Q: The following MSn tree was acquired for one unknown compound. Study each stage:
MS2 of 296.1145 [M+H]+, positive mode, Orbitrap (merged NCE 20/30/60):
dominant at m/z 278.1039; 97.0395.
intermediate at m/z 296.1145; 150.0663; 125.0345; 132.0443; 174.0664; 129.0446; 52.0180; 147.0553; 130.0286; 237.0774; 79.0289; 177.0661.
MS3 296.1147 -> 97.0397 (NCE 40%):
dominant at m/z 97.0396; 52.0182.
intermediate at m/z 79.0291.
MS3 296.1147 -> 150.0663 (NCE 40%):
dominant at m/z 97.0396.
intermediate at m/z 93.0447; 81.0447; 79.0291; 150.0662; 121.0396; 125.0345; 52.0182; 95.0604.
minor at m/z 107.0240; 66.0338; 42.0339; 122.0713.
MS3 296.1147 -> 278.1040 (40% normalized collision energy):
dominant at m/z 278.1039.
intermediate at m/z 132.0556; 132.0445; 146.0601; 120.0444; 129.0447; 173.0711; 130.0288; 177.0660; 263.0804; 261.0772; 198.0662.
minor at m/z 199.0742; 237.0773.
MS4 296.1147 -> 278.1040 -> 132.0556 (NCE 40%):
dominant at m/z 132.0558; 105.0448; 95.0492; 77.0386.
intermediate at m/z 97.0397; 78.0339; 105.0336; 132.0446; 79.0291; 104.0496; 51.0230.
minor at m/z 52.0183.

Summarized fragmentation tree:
C15H14N5O2+ -(C8H6N2O)-> C7H8N3O+
C15H14N5O2+ -(H2O)-> C15H12N5O+ -(C8H6N2O)-> C7H6N3+
Formula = C15H13N5O2
Name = N-methyl-N-[(4-oxo-3,4-dihydroquinazolin-2-yl)methyl]pyrazine-2-carboxamide
Smiles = CN(Cc1nc(=O)c2ccccc2[nH]1)C(=O)c1cnccn1
